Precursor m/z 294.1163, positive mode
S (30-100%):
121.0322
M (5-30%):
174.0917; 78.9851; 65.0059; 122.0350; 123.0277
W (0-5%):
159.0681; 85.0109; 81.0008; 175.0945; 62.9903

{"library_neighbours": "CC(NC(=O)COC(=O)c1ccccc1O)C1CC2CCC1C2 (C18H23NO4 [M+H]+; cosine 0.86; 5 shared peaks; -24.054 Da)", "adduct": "[M+H]+", "neutral_mass": "293.1086", "formula": "C15H19NO3S", "precursor_ion": "C15H20NO3S+", "fragments": "174.0917 C11H12NO+, 159.0681 C10H9NO+, 121.0322 C4H9O2S+, 78.9851 CH3O2S+, 65.0059 CH5OS+", "groups": "sulfone, benzene ring, pyridine", "smiles": "c1ccc2c(OCCCS(C)(=O)=O)cc(CC)nc2c1", "instrument": "Bruker timsTOF Pro 2", "collision_energy": "40 eV", "ccs": "165.5"}
